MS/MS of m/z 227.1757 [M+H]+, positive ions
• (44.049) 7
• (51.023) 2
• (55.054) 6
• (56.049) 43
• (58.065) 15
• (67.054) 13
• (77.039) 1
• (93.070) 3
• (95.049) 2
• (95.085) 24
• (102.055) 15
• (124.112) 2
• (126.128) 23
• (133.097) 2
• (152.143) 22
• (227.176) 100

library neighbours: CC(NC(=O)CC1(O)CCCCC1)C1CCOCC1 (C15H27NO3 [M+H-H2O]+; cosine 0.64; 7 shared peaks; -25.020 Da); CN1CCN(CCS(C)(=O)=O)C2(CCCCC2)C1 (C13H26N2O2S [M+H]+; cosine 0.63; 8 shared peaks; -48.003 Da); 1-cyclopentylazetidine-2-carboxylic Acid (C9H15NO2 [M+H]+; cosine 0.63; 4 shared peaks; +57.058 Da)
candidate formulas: C12H22N2O2 (+1.3 ppm)
formula: C12H22N2O2
fragments: 152.143 C10H18N+, 126.128 C8H16N+, 102.055 C4H8NO2+, 95.085 C7H11+, 56.049 C3H6N+
neutral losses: C2H5NO2 (glycine) to 152.143
groups: carboxylic acid; tertiary amine; piperazine
smiles: CN1CCN(CC(=O)O)C2(CCCCC2)C1
instrument: Orbitrap ID-X, MSn scans merged into one pseudo-MS2
collision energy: NCE 20/40/45/60 merged
